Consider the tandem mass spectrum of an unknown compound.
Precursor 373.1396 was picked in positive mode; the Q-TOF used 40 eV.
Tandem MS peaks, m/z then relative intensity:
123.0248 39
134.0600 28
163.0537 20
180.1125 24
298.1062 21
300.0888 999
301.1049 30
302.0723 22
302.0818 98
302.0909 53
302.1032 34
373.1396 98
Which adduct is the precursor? [M+Na]+
Chemical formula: C17H23ClN4O2
Annotation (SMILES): CNC(=O)CC1(O)CCCN(Cc2nc3ccc(Cl)cc3n2C)C1
